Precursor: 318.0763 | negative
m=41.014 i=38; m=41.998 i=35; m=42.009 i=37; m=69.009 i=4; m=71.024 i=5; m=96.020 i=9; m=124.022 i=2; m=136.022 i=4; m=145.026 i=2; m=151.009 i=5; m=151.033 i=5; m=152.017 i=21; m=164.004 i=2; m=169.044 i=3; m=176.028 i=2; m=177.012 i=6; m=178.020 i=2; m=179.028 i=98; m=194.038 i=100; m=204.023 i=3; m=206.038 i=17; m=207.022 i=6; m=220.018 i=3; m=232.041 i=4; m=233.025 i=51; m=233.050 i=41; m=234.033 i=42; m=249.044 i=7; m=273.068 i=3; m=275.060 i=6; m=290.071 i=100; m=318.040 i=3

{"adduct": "[M-H]-", "formula": "C12H13N7O2S", "precursor_ion": "C12H12N7O2S-", "fragments": "234.033 C10H8N3O2S-; 41.998 CNO-; 41.014 CHN2-", "smiles": "c1(CNC(=O)c2c(-n3cnnn3)sc(C)c2C)nc(C)no1", "instrument": "Orbitrap ID-X", "collision_energy": "stepped or merged NCE 15/20/60"}
